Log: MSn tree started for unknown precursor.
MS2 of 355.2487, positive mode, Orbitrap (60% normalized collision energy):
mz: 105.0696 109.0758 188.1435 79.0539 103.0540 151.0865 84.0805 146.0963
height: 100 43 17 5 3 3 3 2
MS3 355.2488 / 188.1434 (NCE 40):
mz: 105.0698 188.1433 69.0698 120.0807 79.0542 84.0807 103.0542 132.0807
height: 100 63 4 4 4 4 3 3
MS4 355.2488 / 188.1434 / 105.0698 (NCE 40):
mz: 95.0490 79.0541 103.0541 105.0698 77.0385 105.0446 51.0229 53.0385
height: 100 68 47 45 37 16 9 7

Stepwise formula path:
C21H31N4O+, minus C8H13N3O gives C13H18N+, minus C5H9N gives C8H9+
Adduct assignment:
[M+H]+
Suggest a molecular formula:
C21H30N4O
Deduced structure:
Cc1c(CCC(=O)NC2CCN(CCc3ccccc3)CC2)cnn1C
